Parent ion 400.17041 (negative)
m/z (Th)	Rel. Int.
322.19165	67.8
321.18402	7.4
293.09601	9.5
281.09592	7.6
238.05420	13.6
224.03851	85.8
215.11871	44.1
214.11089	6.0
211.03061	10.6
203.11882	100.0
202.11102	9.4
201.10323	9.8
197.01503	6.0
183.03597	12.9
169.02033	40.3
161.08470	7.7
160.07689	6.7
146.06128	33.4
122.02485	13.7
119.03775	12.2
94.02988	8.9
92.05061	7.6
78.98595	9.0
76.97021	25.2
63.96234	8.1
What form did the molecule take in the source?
[M-H]-
Formulas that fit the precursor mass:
C14H27N9OS2 (-0.8 ppm), C21H27N3O3S (+0.9 ppm), C13H23N9O6 (+1.4 ppm), C24H23F4N (+2.6 ppm), C15H28N7O2PS (+3.5 ppm); 51 CHNOPSFCl formulas within 5 ppm
Formula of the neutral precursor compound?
C21H27N3O3S
Class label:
Carbonyl compounds
Substructures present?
ketone, tertiary amine, aniline nitrogen, sulfonamide, benzene ring, pyridine, piperidine
Assigned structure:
Cc1cccc(CCN2CCC(C(=O)c3ccc(NS(C)(=O)=O)cc3)CC2)n1
Which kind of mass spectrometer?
Orbitrap ID-X
Which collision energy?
NCE 60%
